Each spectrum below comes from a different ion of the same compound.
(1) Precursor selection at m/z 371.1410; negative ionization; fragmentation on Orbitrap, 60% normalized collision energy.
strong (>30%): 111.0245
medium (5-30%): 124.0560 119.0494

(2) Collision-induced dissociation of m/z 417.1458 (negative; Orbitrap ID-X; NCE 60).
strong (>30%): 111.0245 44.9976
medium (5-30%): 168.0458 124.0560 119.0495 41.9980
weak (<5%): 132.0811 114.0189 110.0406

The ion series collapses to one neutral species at 372.1483 from 371.1410 as [M-H]-, 372.1476 from 417.1458 as [M+HCOO]-.
Elemental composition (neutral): C20H21FN2O4
Proposed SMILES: O=C(COc1ccc(F)cc1)NCC(=O)N1CCOC(c2ccccc2)C1
